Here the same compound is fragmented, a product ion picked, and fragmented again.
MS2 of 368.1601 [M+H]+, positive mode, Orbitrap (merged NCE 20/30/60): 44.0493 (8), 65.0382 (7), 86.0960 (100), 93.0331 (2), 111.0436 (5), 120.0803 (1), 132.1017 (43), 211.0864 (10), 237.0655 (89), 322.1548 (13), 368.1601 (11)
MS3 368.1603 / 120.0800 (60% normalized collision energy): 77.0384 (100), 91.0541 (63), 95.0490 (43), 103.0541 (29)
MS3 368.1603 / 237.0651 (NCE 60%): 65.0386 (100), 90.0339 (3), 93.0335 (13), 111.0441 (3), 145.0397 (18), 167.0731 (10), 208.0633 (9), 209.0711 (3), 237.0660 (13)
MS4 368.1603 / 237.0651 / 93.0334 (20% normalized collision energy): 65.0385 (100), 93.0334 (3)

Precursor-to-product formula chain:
C20H22N3O4+, minus C6H13NO2 gives C14H9N2O2+, minus C8H4N2O gives C6H5O+
1. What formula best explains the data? C20H21N3O4
2. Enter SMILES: n1c(-c2cccc(NC(=O)NC(CC(C)C)C(=O)O)c2)oc2ccccc12
